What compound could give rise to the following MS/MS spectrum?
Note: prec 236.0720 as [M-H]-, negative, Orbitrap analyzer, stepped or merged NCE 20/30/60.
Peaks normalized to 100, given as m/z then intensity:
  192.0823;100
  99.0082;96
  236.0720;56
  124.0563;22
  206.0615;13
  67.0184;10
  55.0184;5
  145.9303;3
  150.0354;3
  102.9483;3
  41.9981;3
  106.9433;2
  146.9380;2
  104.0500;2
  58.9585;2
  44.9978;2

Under [M-H]-, neutral M equals 236.0720 + 1.0073 = 237.0793 Da.
Against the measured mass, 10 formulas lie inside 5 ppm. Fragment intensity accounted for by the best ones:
C7H13ClFN5O 0.0 ppm, 15%
C6H13FN5O2P +0.8 ppm, 17%
C10H14F3NS -2.7 ppm, 45%
C12H12FNO3 -3.6 ppm, 95%
C7H15N3O4S +4.0 ppm, 51%
Best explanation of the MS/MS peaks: C12H12FNO3 (-3.6 ppm, RDBE 7).
Going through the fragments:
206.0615 C11H9FNO2-, loss of formaldehyde (CH2O)
192.0823 C11H11FNO-, loss of carbon dioxide (CO2)
124.0563 C7H7FN-, loss of C5H4O3
99.0082 C4H3O3-, loss of C8H8FN
67.0184 C4H3O-, loss of C8H8FNO2
55.0184 C3H3O-, loss of C9H8FNO2
Answer: C12H12FNO3, Cc1ccc(N2CC(C(=O)O)CC2=O)cc1F
